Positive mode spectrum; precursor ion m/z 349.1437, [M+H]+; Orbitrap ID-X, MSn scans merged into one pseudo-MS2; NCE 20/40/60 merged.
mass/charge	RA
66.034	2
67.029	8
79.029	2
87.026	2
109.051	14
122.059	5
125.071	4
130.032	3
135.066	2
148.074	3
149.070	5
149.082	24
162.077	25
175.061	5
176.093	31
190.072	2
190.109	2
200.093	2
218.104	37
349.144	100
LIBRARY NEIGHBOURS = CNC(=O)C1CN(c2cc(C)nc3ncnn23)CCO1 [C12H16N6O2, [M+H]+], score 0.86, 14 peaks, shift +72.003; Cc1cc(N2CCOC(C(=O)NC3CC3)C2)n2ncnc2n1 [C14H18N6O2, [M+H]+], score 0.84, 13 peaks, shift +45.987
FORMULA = C15H20N6O2S
FRAGMENTS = 218.104 C10H12N5O+; 176.093 C8H10N5+; 162.077 C7H8N5+
SMILES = Cc1cc(N2CCOC(C(=O)N3CCSCC3)C2)n2ncnc2n1
